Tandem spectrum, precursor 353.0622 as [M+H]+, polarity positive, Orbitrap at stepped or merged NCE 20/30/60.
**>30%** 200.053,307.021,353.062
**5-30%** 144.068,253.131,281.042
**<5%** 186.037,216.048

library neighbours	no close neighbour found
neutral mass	352.0551
formula	C15H16N2O4S2
precursor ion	C15H17N2O4S2+
groups	sulfonamide, carbamate, benzene ring, pyridine
smiles	CCOC(=O)NS(=O)(=O)c1cnccc1Sc1cccc(C)c1
